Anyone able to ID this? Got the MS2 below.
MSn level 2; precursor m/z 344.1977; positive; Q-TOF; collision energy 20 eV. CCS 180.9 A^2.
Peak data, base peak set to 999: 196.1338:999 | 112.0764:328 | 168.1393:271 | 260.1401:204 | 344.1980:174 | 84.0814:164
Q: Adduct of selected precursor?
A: [M+H]+
Q: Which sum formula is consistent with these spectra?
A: C19H25N3O3
Q: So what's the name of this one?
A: 1-{3-[3-(4-methoxyphenyl)-1,2,4-oxadiazol-5-yl]piperidin-1-yl}-2-methylbutan-1-one
Q: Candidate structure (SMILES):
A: O(C)c1ccc(-c2noc(C3CCCN(C(=O)C(C)CC)C3)n2)cc1
